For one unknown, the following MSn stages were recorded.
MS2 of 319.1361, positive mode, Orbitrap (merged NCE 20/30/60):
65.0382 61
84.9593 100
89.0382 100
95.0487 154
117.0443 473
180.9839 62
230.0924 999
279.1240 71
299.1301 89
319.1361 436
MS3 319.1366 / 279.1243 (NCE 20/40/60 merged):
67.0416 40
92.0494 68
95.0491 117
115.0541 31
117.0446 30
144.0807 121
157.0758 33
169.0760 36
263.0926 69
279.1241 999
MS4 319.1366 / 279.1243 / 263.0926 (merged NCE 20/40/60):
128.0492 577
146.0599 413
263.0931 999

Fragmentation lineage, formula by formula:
C16H17F2N4O+, minus F2H2 gives C16H15N4O+, minus CH4 gives C15H11N4O+
Adduct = [M+H]+
Formula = C16H16F2N4O
Name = 5-cyclopropyl-N-[1-(difluoromethyl)cyclopropyl]-1-phenyl-1H-1,2,4-triazole-3-carboxamide
Smiles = O=C(NC1(C(F)F)CC1)c1nc(C2CC2)n(-c2ccccc2)n1
